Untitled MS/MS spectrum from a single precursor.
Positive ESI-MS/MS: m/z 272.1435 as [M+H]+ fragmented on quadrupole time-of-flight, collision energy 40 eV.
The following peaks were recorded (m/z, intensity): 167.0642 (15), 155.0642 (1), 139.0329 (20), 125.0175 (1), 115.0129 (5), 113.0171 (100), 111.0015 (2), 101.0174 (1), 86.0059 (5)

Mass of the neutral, [M+H]+ basis: 272.1435 - 1.0073 = 271.1362 Da
Taking C12H21N3O2S from the 16 candidates at 10 ppm (+2.9 ppm error, RDBE 4).
Going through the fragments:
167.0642 C8H11N2S+, loss of C4H11NO2
139.0329 C6H7N2S+, loss of C6H15NO2
113.0171 C4H5N2S+, loss of C8H17NO2
86.0059 C3H4NS+, loss of C9H18N2O2
Substructure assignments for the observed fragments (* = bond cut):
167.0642 *C1CCN(c2nccs2)CC1
86.0059 *c1nccs1
ID: COCC(O)CNC1CCN(c2nccs2)CC1  FORMULA: C12H21N3O2S
